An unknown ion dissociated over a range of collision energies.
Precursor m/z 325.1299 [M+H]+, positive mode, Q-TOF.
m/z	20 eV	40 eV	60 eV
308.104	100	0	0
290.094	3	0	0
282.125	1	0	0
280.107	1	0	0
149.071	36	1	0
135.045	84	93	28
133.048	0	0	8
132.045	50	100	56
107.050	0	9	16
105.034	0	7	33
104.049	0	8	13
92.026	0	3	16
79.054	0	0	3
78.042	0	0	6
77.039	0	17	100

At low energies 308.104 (C17H14N3O3+) dominates the spectrum; 77.039 (C6H5+) does so at high energies.
Question: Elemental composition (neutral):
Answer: C17H16N4O3
Question: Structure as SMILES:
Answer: COc1ccc(-c2nc(CNc3ccccc3C(N)=O)no2)cc1
Question: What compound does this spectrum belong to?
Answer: 2-({[5-(4-methoxyphenyl)-1,2,4-oxadiazol-3-yl]methyl}amino)benzamide
